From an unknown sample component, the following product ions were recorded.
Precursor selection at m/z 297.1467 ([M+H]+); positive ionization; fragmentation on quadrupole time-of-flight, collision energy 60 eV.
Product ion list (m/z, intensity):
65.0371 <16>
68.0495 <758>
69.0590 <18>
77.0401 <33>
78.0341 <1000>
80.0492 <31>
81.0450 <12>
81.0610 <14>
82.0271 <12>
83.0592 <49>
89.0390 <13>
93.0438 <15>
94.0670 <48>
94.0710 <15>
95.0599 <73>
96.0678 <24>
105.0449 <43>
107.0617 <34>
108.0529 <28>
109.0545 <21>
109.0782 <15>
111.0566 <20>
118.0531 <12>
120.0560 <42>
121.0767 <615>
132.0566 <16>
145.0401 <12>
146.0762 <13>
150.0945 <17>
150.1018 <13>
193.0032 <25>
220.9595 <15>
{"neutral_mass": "296.1386", "precursor_ion": "C15H17N6O+", "fragments": "121.0767 C7H9N2+; 78.0341 C5H4N+; 68.0495 C4H6N+", "formula": "C15H16N6O", "rdbe": "11", "groups": "tertiary amine, pyridine, pyrazole", "name": "2-(5-{[3-(4-methyl-1H-pyrazol-1-yl)azetidin-1-yl]methyl}-1,2,4-oxadiazol-3-yl)pyridine", "smiles": "Cc1cnn(C2CN(Cc3nc(-c4ccccn4)no3)C2)c1"}
